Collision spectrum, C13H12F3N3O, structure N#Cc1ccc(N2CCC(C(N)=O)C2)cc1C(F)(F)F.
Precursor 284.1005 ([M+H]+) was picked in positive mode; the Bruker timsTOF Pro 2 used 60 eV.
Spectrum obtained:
strong (>30%): 170.0221 [C8H3F3N+]
medium (5-30%): 198.0288 197.0327 [C9H4F3N2+]
weak (<5%): 223.0482 [C11H6F3N2+] 199.0487 [C9H6F3N2+] 191.0422 168.0692 152.0314 150.0153 [C8H2F2N+] 143.0114 [C7H2F3+] 120.0258
CCS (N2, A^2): 164.5
